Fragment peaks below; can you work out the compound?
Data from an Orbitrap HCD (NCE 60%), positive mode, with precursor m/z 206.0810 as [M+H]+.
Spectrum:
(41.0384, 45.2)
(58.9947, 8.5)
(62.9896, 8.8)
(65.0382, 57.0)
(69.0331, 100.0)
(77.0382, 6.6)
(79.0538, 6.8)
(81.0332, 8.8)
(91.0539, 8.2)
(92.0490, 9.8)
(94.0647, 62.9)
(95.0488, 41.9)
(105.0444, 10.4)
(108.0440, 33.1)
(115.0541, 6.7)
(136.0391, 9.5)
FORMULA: C11H11NO3
SMILES: O=C(O)c1ccc(NC(=O)C2CC2)cc1
